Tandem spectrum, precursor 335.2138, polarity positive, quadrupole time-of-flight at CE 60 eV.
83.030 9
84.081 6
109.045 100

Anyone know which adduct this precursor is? [M+H]+
Which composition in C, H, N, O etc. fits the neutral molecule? C19H27FN2O2
Which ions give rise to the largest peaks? 109.045 C7H6F+, 84.081 C5H10N+
Which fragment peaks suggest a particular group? 109.045 = fluorobenzyl, 84.081 = tetrahydropyridinium (piperidine type)
Substructures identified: urea, benzene ring, piperidine, aryl fluoride
Known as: N-[cyclobutyl(4-fluorophenyl)methyl]-4-ethoxypiperidine-1-carboxamide
What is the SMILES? CCOC1CCN(C(=O)NC(c2ccc(F)cc2)C2CCC2)CC1
